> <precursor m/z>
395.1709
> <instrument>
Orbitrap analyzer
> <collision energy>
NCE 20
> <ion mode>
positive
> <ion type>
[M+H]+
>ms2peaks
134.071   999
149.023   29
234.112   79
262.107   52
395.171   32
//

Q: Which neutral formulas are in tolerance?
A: C21H22N4O4 (-1.2 ppm), C16H31ClN4OS2 (+2.1 ppm), C20H26O8 (+2.2 ppm); 60 CHNOPSFCl formulas within 5 ppm
Q: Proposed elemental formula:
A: C21H22N4O4
Q: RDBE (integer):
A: 13
Q: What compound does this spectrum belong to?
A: N-(1H-1,3-BENZODIAZOL-2-YL)-2-[(2H-1,3-BENZODIOXOL-5-YL)FORMAMIDO]-3-METHYLPENTANAMIDE
Q: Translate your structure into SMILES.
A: CCC(C)C(NC(=O)c1ccc2c(c1)OCO2)C(=O)Nc1nc2ccccc2[nH]1
